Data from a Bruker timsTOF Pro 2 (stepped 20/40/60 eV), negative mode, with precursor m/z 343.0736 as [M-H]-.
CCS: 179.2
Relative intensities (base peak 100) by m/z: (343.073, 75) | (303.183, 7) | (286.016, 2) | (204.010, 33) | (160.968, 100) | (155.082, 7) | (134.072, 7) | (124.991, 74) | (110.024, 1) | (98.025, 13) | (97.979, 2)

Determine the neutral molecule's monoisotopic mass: 344.0807. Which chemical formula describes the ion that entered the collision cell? C14H17Cl2N4O2-. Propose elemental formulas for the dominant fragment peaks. 204.010 C7H8Cl2N3-, 160.968 C5H3Cl2N2-, 155.082 C7H11N2O2-, 134.072 C7H8N3-, 124.991 C5H2ClN2-, 98.025 C4H4NO2-. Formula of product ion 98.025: C4H4NO2-. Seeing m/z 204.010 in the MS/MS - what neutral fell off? C7H9NO2. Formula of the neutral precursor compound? C14H18Cl2N4O2. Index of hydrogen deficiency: 7. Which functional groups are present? amide; lactam; aniline nitrogen; pyridine; aryl chloride. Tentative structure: CCN1CC(C(=O)NCCNc2ncc(Cl)cc2Cl)CC1=O.
